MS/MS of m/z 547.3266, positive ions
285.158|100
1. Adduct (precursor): [2M+Na]+
2. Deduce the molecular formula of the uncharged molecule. C15H22N2O2
3. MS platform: Bruker timsTOF Pro 2
4. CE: stepped 20/40/60 eV
5. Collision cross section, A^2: 234.3
